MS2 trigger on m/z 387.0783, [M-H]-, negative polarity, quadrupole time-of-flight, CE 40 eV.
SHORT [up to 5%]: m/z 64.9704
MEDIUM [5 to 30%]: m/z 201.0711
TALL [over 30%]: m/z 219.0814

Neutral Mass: 388.0860
Formula: C16H21ClN2O5S
Precursor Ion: C16H20ClN2O5S-
Smiles: Cc1c(Cl)cc(C(=O)O)cc1S(=O)(=O)NCC1(N2CCOCC2)CC1
